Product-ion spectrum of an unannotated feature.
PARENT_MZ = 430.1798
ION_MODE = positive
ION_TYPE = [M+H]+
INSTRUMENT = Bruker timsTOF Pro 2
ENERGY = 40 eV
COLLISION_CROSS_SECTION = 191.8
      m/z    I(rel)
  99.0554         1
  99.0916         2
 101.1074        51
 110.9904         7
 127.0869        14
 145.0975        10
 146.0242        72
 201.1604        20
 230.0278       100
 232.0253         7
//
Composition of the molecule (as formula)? C22H27N3O4S
Assigned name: 2-methylpropyl 4-[2-(thiophene-2-amido)benzoyl]-1,4-diazepane-1-carboxylate
Translate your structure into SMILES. CC(C)COC(=O)N1CCCN(C(=O)c2ccccc2NC(=O)c2cccs2)CC1
